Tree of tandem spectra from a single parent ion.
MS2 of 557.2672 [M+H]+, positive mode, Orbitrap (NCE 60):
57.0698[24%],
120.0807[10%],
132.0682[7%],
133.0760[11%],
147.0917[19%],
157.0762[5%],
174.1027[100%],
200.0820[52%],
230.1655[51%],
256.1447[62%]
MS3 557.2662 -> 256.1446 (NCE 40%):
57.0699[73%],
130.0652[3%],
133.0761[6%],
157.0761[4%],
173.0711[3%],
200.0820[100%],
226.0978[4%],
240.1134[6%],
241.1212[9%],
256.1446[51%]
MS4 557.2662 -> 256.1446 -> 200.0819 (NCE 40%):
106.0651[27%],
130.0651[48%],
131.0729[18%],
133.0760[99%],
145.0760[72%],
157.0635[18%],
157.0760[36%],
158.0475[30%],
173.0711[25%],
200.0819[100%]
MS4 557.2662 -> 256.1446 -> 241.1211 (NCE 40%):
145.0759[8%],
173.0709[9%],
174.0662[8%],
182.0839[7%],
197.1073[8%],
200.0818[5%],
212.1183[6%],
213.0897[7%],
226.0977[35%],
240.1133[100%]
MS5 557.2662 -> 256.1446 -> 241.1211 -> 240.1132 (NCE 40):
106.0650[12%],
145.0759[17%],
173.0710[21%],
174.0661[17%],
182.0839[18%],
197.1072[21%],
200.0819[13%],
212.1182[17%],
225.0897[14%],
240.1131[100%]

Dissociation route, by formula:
C31H34FN6O3+ -(C16H16FN3O2)-> C15H18N3O+ -(C4H8)-> C11H10N3O+
C31H34FN6O3+ -(C16H16FN3O2)-> C15H18N3O+ -(CH3)-> C14H15N3O+ -(H)-> C14H14N3O+
MolecularFormula: C31H33FN6O3. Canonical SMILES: c1cc(C)ccc1-n1nc(C(C)(C)C)cc1NC(=O)NCc1cc(F)ccc1Oc1ccc2c(cnn2CCO)c1. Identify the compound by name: Pexmetinib.
